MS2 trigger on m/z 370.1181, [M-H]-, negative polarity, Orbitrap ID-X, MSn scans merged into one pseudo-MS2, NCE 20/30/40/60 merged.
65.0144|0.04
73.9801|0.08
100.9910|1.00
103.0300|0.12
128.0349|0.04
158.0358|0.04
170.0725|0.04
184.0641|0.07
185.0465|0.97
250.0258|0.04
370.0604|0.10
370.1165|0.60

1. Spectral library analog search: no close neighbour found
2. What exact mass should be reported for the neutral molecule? 371.1261
3. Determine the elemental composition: C17H18ClN7O
4. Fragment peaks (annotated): 185.0465 C9H5N4O-; 184.0641 C8H11ClN3-; 103.0300 C6H3N2-; 100.9910 C3H2ClN2-; 65.0144 C3HN2-
5. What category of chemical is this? Carboxylic acids and derivatives / Carboxylic acid derivatives
6. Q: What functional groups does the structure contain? amide, secondary amine, pyridine, piperidine, pyrazole, aryl chloride
7. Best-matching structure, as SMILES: O=C(Nc1cn[nH]c1-c1ccccn1)c1nn(C2CCNCC2)cc1Cl
